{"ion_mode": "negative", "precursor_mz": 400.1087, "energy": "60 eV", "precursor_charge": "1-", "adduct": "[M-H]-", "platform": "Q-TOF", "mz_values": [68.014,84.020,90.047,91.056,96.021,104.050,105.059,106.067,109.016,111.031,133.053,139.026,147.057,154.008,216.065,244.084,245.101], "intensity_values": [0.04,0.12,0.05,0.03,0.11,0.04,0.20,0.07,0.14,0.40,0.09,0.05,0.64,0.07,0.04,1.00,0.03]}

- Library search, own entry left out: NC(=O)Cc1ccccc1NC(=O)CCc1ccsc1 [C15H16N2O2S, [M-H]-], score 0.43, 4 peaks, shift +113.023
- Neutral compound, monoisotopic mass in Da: 401.1158
- Write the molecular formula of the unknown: C18H19N5O4S
- Structure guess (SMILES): Cc1ccc(S(=O)(=O)N(C)c2ccc(C(=O)NCc3n[nH]c(=O)[nH]3)cc2)cc1
